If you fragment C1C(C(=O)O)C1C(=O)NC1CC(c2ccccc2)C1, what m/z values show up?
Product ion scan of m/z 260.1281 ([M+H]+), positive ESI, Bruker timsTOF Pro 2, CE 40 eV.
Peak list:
m/z 91.055 100 C7H7+; 116.063 20 C9H8+; 128.061 10 C10H8+; 129.071 45; 131.084 7 C10H11+; 225.114 3 C15H15NO+
